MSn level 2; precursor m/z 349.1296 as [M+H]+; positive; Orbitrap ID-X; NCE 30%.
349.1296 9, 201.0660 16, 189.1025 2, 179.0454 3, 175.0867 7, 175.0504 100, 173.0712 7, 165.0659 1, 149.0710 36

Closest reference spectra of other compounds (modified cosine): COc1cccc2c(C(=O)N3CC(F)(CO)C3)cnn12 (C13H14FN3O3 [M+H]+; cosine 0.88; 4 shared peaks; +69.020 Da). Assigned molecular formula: C19H16N4O3. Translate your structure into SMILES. Cc1ccc(NC(=O)c2ccc3[nH]c(=O)n(C)c3c2)cc1-c1ncco1.
